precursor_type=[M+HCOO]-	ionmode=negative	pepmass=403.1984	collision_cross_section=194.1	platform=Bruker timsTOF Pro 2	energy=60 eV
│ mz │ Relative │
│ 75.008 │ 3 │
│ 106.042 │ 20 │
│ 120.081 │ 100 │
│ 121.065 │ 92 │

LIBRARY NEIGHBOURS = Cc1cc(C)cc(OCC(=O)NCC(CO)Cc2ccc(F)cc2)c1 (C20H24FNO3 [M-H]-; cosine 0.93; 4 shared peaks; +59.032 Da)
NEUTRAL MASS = 358.2005
FORMULA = C19H26N4O3
FRAGMENTS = 121.065 C8H9O-; 120.081 C8H10N-; 106.042 C5H4N3-
GROUPS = amide; alcohol; benzene ring
SMILES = C1(CNC(=O)COc2ccc(CC)cc2)CC(c2nncn2C)CC1O
